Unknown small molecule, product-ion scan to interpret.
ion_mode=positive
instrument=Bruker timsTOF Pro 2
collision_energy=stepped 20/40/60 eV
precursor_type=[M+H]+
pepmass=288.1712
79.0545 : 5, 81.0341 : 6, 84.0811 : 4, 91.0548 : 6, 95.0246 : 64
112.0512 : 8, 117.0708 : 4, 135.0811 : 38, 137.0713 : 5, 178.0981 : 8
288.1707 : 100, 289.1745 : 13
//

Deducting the [M+H]+ adduct from the precursor gives 288.1712 - 1.0073 = 287.1639 Da.
Of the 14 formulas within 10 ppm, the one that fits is C16H21N3O2 (+1.9 ppm, RDBE 8).
Here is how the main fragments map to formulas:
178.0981 C9H12N3O+, loss of C7H10O
137.0713 C7H9N2O+, loss of C9H13NO
135.0811 C9H11O+, loss of C7H11N3O
95.0246 C4H3N2O+, loss of C12H19NO
91.0548 C7H7+, loss of C9H15N3O2
81.0341 C5H5O+, loss of C11H17N3O
79.0545 C6H7+, loss of C10H15N3O2
Matched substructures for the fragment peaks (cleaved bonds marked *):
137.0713 *C(=O)c1ccnn1CCC
135.0811 *CCCCC(*)c1ccco1
95.0246 *C(=O)c1ccnn1*
81.0341 *C(*)c1ccco1
Identified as c1coc(C2CCCCN2C(=O)c2ccnn2CCC)c1 (molecular formula C16H21N3O2).
